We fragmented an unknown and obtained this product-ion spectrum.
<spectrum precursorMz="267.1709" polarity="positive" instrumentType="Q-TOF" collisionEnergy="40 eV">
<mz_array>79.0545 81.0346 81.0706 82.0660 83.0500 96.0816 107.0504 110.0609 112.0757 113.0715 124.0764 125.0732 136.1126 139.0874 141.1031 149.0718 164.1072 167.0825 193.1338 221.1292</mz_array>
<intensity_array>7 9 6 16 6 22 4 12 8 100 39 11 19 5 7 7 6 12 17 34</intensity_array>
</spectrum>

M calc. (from [M+H]+): 267.1709 - 1.0073 = 266.1636 Da
Q: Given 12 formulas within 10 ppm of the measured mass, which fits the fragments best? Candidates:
C14H22N2O3 +2.2 ppm, 97%
C8H23N6O2P +6.1 ppm, 73%
C7H19FN8O2 +8.0 ppm, 82%
Best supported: C14H22N2O3, mass error +2.2 ppm, RDBE 5.
Fragment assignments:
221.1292 C12H17N2O2+, loss of ethanol (C2H6O)
136.1126 C9H14N+, loss of C5H9NO3
124.0764 C7H10NO+, loss of C7H13NO2
113.0715 C5H9N2O+, loss of C9H14O2
96.0816 C6H10N+, loss of C8H13NO3
Which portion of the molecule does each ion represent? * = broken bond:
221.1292 *C1CC(C(=O)N2CCC3(CNC(=O)C3)C2)C1
124.0764 *CCC1(C*)CNC(=O)C1
Best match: C1(C(=O)N2CCC3(CNC(=O)C3)C2)CC(OCC)C1 [C14H22N2O3]
